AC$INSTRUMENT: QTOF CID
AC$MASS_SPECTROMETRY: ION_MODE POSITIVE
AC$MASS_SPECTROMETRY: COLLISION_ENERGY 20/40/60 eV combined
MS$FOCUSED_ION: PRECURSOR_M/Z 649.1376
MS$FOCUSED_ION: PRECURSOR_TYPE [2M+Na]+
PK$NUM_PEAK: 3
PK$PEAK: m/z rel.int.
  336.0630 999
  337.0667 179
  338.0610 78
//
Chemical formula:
C12H15N3O5S
